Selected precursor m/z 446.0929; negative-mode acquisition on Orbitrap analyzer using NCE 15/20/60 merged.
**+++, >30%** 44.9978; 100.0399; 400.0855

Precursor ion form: [M+HCOO]-
Possible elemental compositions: C11H19F4NO10 (+0.5 ppm), C20H17ClFN3O3 (+1.1 ppm), C16H10F3N9O (-3.3 ppm); 87 CHNOPSFCl formulas within 5 ppm
Molecular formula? C20H17ClFN3O3
Mass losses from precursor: CH2O2 (formic acid from the adduct) to 400.0855
SMILES: C(O)C(C)NC(=O)c1cc(-c2ccc(Cl)cc2)nn(-c2cccc(F)c2)c1=O
